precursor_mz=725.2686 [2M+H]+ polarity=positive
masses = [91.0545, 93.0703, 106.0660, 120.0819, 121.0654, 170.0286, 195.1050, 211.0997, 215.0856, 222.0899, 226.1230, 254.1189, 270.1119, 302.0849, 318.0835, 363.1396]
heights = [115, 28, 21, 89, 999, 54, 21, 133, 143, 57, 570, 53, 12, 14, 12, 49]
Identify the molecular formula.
C18H22N2O4S
Which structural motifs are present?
amide, methoxy, sulfonamide, benzene ring
Write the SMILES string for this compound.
COc1ccccc1CC(=O)Nc1cc(S(=O)(=O)N(C)C)ccc1C
Substance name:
N-[5-(dimethylsulfamoyl)-2-methylphenyl]-2-(2-methoxyphenyl)acetamide
Which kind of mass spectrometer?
Bruker timsTOF Pro 2
Collision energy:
60 eV
CCS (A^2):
258.2
